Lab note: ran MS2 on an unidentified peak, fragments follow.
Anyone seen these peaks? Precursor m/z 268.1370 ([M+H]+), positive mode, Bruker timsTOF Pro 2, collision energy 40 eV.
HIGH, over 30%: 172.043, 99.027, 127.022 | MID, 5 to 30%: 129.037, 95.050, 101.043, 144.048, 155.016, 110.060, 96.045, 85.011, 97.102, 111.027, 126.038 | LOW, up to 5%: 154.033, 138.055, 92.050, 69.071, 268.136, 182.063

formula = C14H21NO2S
name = 7-(cyclohexylmethyl)-2-thia-7-azaspiro[4.4]nonane-6,8-dione
smiles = C1(=O)N(CC2CCCCC2)C(=O)CC12CCSC2
